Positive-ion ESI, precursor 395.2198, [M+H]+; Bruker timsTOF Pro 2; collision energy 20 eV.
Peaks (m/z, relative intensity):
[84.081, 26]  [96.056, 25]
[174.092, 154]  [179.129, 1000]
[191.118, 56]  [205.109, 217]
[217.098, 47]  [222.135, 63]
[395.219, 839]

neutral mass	394.2117
precursor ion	C21H27N6O2+
fragments	222.135 C10H16N5O+, 205.109 C10H13N4O+, 191.118 C11H15N2O+, 179.129 C9H15N4+, 174.092 C11H12NO+
diagnostic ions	84.081 = tetrahydropyridinium (piperidine type)
formula	C21H26N6O2
rdbe	12
groups	methoxy, aniline nitrogen, urea, benzene ring, indole, piperidine
smiles	COc1cccc2[nH]cc(CCNC(=O)N3CCC(Nc4cccnn4)CC3)c12
